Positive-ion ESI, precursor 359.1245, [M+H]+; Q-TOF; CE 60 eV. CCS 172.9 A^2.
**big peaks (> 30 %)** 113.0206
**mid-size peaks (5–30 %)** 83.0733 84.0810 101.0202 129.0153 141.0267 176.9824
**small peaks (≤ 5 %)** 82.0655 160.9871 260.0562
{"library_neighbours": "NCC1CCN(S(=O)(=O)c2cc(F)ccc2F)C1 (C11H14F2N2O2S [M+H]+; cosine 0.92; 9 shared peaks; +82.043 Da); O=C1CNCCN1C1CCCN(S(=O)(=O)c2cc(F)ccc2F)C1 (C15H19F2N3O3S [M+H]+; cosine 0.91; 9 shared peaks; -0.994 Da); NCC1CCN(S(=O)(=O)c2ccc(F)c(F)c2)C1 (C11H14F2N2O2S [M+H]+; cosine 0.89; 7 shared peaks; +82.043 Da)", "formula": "C16H20F2N2O3S", "fragments": "176.9824 C6H3F2O2S+; 113.0206 C6H3F2+; 83.0733 C5H9N+", "diagnostic_ions": "84.0810 = tetrahydropyridinium (piperidine type)", "smiles": "O=C(C1CCCCN1S(=O)(=O)c1cc(F)ccc1F)N1CCCC1"}
